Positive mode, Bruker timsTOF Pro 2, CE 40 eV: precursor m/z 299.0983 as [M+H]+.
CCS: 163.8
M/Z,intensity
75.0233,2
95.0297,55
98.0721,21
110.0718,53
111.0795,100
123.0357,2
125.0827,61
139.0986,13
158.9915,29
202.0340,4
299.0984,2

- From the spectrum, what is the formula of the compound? C12H15FN4O2S
- What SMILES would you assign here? Cc1nnc(CN(C)S(=O)(=O)c2cccc(F)c2)n1C
